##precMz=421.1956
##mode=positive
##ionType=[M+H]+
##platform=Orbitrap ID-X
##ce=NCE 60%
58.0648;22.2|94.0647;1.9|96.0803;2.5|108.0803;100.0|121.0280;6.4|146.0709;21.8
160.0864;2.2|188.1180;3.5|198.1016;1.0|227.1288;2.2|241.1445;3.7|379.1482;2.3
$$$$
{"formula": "C20H23F3N6O", "fragments": "241.1445 C14H17N4+, 188.1180 C11H14N3+, 146.0709 C8H8N3+, 108.0803 C7H10N+, 58.0648 C3H8N+", "smiles": "n1(C(C)C)c(N2CC3CN(Cc4nnc(C(F)(F)F)o4)CC3C2)nc2ccccc21"}
